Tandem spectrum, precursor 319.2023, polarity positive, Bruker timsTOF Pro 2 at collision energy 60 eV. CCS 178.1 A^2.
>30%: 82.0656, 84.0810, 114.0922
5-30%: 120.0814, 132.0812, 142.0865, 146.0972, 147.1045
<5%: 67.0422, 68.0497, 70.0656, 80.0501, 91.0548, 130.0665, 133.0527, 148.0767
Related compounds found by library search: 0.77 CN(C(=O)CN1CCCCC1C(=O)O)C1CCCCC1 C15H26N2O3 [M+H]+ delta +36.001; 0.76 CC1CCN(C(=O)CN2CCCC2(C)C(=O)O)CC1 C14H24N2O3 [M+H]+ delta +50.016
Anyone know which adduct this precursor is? [M+H]+
Computed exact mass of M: 318.1943
What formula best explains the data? C18H26N2O3
Which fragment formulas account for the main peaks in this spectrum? 114.0922 C6H12NO+, 84.0810 C5H10N+, 82.0656 C5H8N+
Which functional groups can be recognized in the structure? ester; amide; methoxy; tertiary amine; benzene ring; pyrrolidine
Annotated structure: COC(=O)C1CCCN1CC(=O)Nc1c(C)cccc1C(C)C
Q: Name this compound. methyl 1-({[2-methyl-6-(propan-2-yl)phenyl]carbamoyl}methyl)pyrrolidine-2-carboxylate
